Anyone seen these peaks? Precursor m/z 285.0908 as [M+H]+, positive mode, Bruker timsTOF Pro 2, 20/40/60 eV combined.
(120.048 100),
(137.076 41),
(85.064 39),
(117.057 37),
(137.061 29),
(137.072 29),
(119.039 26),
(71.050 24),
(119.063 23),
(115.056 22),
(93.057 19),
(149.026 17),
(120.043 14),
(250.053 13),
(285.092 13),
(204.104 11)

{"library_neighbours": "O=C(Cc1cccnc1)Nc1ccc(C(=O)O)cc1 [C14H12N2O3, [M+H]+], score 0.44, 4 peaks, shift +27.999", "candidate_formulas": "C12H16N2O4S (+1.6 ppm), C9H17FN2O5S (-2.5 ppm), C12H17ClN4S (-9.6 ppm); 42 CHNOPSFCl formulas within 10 ppm", "formula": "C12H16N2O4S", "smiles": "NC(=O)c1ccc(NS(=O)(=O)CC2CCCO2)cc1"}
